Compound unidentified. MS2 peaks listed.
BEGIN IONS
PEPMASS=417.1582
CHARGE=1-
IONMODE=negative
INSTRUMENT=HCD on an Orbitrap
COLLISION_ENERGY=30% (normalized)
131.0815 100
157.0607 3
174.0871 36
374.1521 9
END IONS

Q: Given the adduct [M-H]-, what is the neutral mass? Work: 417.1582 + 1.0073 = 418.1655 Da.
Within 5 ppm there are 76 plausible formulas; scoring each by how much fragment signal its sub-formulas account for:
C12H25ClF2N8O4 -0.1 ppm, 94%
C11H25F2N8O5P +0.3 ppm, 94%
C20H23FN4O5 +0.5 ppm, 94%
C17H24F2N4O6 -2.2 ppm, 94%
C20H26N4O4S -4.8 ppm, 100%
The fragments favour C20H26N4O4S (-4.8 ppm; RDBE 10).
Main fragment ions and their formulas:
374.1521 C19H24N3O3S-, loss of isocyanic acid (CHNO)
174.0871 C6H12N3O3-, loss of C14H13NOS
131.0815 C5H11N2O2-, loss of C15H14N2O2S
Class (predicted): Organic acids and derivatives > Carboxylic acids and derivatives > Amino acids, peptides, and analogues
Note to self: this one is CC(C)c1ccc(-c2nc(CC(=O)NC(CCCNC(N)=O)C(=O)O)cs2)cc1, C20H26N4O4S.
